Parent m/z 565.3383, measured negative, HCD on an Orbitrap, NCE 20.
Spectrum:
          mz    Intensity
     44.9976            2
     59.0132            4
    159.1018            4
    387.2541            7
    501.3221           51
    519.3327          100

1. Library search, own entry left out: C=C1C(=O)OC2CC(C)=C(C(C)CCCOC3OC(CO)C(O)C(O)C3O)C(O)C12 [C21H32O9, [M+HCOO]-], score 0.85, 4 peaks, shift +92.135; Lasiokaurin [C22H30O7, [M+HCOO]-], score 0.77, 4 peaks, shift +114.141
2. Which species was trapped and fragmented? [M+HCOO]-
3. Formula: C30H48O7
4. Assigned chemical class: Lipids and lipid-like molecules / Steroids and steroid derivatives
5. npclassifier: Terpenoids; Triterpenoids; Cucurbitane triterpenoids
6. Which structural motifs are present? ketone, alcohol, steroid-type tetracycle
7. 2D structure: CC(C)(O)CCC(=O)C(C)(O)C1C(O)CC2(C)C3CC=C4C(CC(O)C(O)C4(C)C)C3(C)C(=O)CC12C
8. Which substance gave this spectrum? Cucurbitacin IIb
9. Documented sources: Hemsleya pengxianensis, Hemsleya macrosperma, Hemsleya graciliflora and 3 more
